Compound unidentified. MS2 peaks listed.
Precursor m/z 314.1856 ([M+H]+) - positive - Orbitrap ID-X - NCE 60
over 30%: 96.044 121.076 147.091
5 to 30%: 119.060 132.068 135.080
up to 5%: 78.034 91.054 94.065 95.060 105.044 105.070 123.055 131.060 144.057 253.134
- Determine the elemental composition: C18H23N3O2
- Structural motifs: alcohol; methoxy; tertiary amine; benzene ring; pyridine; piperazine
- Structure, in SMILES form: COc1ccc(C(O)CN2CCN(c3ccccn3)CC2)cc1
- Identify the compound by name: 1-(4-METHOXYPHENYL)-2-[4-(PYRIDIN-2-YL)PIPERAZIN-1-YL]ETHAN-1-OL
